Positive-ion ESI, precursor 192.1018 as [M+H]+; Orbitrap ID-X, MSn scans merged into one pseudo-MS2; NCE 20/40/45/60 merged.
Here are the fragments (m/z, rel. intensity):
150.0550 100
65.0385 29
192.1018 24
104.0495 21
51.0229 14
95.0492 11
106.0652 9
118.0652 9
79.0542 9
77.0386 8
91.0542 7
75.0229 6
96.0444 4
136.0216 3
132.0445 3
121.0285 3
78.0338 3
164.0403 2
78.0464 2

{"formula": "C11H13NO2", "smiles": "O=C(O)c1cccc(N2CCCC2)c1"}
